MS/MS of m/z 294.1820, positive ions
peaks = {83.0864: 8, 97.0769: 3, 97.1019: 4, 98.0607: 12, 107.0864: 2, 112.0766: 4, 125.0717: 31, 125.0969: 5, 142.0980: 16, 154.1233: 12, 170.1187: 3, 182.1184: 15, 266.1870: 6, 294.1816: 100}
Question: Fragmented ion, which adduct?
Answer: [M+H]+
Question: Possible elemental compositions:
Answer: C12H24FN3O4 (-1.2 ppm), C15H23N3O3 (+2.7 ppm), C13H28NO4P (-3.0 ppm), C9H24N7O2P (+6.2 ppm); 14 CHNOPSFCl formulas within 10 ppm
Question: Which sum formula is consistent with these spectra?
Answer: C15H23N3O3
Question: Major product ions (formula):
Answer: 182.1184 C10H16NO2+, 142.0980 C6H12N3O+, 125.0717 C6H9N2O+
Question: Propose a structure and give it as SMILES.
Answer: CC(C)CC1(C)CC(=O)N(Cc2noc(C(C)C)n2)C1=O
Question: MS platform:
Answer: Bruker timsTOF Pro 2
Question: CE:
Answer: stepped 20/40/60 eV
Question: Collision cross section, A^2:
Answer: 169.3
